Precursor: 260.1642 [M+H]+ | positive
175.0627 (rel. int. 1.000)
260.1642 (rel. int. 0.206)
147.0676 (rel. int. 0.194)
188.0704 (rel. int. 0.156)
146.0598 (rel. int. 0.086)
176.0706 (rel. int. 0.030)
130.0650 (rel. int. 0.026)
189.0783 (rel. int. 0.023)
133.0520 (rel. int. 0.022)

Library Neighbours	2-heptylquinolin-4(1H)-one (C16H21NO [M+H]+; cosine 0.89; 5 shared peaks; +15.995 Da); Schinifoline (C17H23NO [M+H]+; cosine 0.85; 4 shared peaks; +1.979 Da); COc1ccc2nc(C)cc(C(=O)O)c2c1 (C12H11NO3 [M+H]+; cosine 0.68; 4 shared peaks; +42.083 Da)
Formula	C16H21NO2
Smiles	CCCCCCCc1[nH]c2ccccc2c(=O)c1O
Name	2-HEPTYL-3-HYDROXY-4-QUINOLONE
Instrument	Orbitrap ID-X
Collision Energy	NCE 60
